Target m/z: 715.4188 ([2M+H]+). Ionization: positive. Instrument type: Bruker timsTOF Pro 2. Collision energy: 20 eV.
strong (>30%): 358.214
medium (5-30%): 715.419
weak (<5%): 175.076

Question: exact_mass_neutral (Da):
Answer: 357.2052
Question: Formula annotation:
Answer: C20H27N3O3
Question: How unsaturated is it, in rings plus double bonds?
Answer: 9
Question: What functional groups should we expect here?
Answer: amide; methoxy; urea; benzene ring; piperidine
Question: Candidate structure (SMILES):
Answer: COc1ccc(C(=O)N2CCC3C(C2)NC(=O)N3C(C)C)cc1C1CC1
